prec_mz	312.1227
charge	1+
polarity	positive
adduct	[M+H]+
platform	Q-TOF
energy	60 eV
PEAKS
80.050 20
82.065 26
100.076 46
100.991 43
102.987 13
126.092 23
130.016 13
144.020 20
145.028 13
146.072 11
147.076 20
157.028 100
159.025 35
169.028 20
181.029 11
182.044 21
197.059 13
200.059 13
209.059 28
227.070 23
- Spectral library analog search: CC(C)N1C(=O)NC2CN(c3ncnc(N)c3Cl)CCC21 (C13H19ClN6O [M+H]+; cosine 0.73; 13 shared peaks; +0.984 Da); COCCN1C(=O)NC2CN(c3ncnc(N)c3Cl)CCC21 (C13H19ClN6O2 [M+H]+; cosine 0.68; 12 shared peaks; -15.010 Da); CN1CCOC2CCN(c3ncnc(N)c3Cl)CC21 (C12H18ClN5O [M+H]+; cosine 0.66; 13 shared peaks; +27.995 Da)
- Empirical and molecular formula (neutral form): C13H18ClN5O2
- Fragment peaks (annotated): 227.070 C9H12ClN4O+; 209.059 C9H10ClN4+; 197.059 C8H10ClN4+; 169.028 C6H6ClN4+; 126.092 C7H12NO+; 100.076 C5H10NO+; 82.065 C5H8N+; 80.050 C5H6N+
- Output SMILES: CC(=O)N1CCOC2CCN(c3ncnc(N)c3Cl)CC21
- Known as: 1-[6-(6-amino-5-chloropyrimidin-4-yl)-octahydro-2H-pyrido[4,3-b][1,4]oxazin-4-yl]ethan-1-one
